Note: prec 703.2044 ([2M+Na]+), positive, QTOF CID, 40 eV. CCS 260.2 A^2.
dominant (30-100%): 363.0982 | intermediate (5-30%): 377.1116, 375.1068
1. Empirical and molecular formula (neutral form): C15H20N2O5S
